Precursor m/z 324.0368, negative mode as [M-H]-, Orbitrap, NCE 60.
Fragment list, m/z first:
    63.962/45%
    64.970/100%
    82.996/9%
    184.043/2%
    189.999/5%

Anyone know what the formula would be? C14H15NO4S2. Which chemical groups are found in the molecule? carboxylic acid, sulfonamide, benzene ring, thiophene. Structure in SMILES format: Cc1ccc(C(=O)O)cc1S(=O)(=O)N(C)Cc1cccs1.
